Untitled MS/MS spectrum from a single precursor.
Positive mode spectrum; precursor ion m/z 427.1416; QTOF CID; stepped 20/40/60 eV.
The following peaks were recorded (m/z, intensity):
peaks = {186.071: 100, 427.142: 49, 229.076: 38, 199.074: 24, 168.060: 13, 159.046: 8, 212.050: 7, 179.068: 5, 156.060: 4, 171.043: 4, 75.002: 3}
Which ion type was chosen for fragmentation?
[M+H]+
Which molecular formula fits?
C19H21F3N4O2S
Compound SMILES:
C1COCCC1c1nnc(NC(=O)NC2(c3cccc(C(F)(F)F)c3)CCC2)s1
